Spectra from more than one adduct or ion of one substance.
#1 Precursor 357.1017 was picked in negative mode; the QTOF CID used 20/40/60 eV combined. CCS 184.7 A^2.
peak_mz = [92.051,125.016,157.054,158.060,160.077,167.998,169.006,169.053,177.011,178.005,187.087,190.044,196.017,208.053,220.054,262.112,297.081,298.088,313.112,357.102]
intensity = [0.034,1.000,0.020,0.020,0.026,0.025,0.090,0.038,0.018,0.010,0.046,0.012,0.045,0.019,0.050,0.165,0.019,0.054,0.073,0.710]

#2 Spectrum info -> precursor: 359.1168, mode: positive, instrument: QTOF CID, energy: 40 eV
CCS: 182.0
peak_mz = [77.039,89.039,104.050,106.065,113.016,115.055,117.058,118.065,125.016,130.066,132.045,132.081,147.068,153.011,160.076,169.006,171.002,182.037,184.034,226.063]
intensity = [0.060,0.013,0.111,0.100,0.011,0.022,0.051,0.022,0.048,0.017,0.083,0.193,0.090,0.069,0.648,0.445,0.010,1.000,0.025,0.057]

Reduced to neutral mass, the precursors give 358.1090 from 357.1017 as [M-H]-; 358.1095 from 359.1168 as [M+H]+.
- Molecular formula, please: C19H19ClN2O3
- Label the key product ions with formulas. from the [M+H]+ precursor, 182.037 C9H9ClNO+, 169.006 C8H6ClO2+, 160.076 C10H10NO+, 132.081 C9H10N+, 104.050 C7H6N+
- Structure, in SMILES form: CN(Cc1c(Cl)cccc1C(=O)O)C1CCN(c2ccccc2)C1=O
